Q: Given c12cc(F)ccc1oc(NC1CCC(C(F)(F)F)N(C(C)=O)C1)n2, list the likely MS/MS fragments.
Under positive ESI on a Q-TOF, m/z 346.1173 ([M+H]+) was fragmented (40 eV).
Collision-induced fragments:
m_z = [152.0691,153.0465,132.0624]
rel_int = [1000,183,31]
ann = ["C6H9F3N+","","C6H8F2N+"]
Collision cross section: 168.8
